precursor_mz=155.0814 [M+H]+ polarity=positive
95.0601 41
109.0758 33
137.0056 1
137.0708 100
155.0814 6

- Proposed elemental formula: C7H10N2O2
- Assign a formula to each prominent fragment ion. 137.0708 C7H9N2O+; 109.0758 C6H9N2+; 95.0601 C5H7N2+
- Degree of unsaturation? 4
- Substructures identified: carboxylic acid; pyrazole
- Top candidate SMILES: Cn1ccc(CCC(=O)O)n1
- MS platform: Orbitrap ID-X
- Collision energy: NCE 20
